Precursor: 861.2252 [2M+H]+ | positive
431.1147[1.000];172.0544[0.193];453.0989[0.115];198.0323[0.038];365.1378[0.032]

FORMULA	C18H18F4N4O2S
RDBE	10
SMILES	O=C(NCC1(c2cc(F)cc(C(F)(F)F)c2)CC1)Nc1nnc(C2CCCO2)s1
NAME	3-({1-[3-fluoro-5-(trifluoromethyl)phenyl]cyclopropyl}methyl)-1-[5-(oxolan-2-yl)-1,3,4-thiadiazol-2-yl]urea
INSTRUMENT	Bruker timsTOF Pro 2
COLLISION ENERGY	40 eV
CCS	269.6
